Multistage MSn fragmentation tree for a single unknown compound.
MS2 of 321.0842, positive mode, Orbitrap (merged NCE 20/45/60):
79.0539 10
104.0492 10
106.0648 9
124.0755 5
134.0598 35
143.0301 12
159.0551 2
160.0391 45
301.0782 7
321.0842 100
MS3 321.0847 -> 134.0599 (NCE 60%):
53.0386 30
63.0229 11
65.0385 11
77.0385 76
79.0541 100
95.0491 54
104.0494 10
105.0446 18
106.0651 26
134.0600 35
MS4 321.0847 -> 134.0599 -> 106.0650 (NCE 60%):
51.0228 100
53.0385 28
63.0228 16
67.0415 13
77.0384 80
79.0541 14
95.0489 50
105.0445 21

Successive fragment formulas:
C16H12F3N2O2+ -(C8H4F3NO)-> C8H8NO+ -(CO)-> C7H8N+
The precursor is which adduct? [M+H]+. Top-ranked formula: C16H11F3N2O2. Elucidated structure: Cc1ccc2oc(C(=O)Nc3ccc(C(F)(F)F)cc3)cc2n1.
